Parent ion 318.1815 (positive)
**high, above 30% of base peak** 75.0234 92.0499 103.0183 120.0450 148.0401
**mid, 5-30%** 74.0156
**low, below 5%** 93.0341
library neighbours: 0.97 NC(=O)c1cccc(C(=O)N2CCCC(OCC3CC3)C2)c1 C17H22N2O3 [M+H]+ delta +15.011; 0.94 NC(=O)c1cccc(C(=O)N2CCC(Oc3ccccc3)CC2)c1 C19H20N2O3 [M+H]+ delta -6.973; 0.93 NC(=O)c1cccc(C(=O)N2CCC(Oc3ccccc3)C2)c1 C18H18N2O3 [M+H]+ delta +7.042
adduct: [M+H]+
formula: C17H23N3O3
fragments: 148.0401 C8H6NO2+; 103.0183 C7H3O+; 92.0499 C6H6N+
groups: amide, alcohol, tertiary amine, benzene ring, piperazine
smiles: NC(=O)c1cccc(C(=O)N2CCN(C3CCCC3O)CC2)c1
name: 3-[4-(2-hydroxycyclopentyl)piperazine-1-carbonyl]benzamide
instrument: Bruker timsTOF Pro 2
collision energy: 60 eV
ccs: 179.0
